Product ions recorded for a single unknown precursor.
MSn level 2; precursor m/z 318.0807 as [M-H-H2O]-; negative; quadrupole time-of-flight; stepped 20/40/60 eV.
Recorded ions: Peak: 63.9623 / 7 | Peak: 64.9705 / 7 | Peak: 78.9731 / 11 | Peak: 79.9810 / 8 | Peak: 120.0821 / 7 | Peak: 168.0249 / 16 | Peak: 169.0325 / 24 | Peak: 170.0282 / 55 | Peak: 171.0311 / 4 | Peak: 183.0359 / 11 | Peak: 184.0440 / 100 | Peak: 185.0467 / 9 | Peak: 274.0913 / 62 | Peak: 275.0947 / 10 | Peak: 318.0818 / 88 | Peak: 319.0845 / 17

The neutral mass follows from [M-H-H2O]- as 318.0807 + 19.0178 = 337.0985 Da.
72 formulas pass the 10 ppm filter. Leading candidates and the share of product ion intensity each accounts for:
C16H19NO5S +0.4 ppm, 92%
C9H19N7O3S2 -1.6 ppm, 92%
C11H20ClN5O3S +3.0 ppm, 89%
C10H20N5O4PS +3.5 ppm, 89%
C9H16FN7O4S +5.0 ppm, 89%
Explained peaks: C16H19NO5S ties C9H19N7O3S2. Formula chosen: C16H19NO5S (+0.4 ppm, RDBE 8).
Fragments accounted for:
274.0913 C15H16NO2S-, loss of carbon dioxide (CO2)
184.0440 C8H10NO2S-, loss of C8H6O2
183.0359 C8H9NO2S-, loss of C8H7O2
169.0325 C8H9O2S-, loss of C8H7NO2
168.0249 C8H8O2S-, loss of C8H8NO2
120.0821 C8H10N-, loss of C8H6O4S
64.9705 HO2S-, loss of C16H15NO2
63.9623 O2S-, loss of C16H16NO2
Substructures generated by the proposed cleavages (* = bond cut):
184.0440 *NCc1ccccc1CS(*)(=O)=O
183.0359 *NCc1ccccc1CS(*)(=O)=O
169.0325 *c1ccccc1CS(C)(=O)=O
168.0249 *c1ccccc1CS(C)(=O)=O
The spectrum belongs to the C16H19NO5S compound CS(=O)(=O)Cc1ccccc1CNC(=O)C1(C(=O)O)CC=CC1.
